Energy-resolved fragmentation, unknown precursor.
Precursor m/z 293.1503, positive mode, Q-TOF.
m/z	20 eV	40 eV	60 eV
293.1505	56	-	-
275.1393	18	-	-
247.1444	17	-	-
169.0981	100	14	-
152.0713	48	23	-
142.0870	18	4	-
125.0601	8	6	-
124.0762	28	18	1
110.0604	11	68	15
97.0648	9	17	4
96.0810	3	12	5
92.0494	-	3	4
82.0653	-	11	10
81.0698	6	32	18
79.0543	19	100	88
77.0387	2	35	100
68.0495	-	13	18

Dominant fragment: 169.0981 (C8H13N2O2+) at low energy, 77.0387 (C6H5+) at high energy.
Ion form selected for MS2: [M+H]+. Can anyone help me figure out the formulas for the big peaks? 275.1393 C15H19N2O3+; 247.1444 C14H19N2O2+; 169.0981 C8H13N2O2+; 152.0713 C8H10NO2+; 142.0870 C7H12NO2+; 124.0762 C7H10NO+; 110.0604 C6H8NO+; 97.0648 C6H9O+. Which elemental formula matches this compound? C15H20N2O4. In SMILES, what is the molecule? Cc1noc(C)c1CCC(=O)NC1CC(C(=O)O)C2CC12.
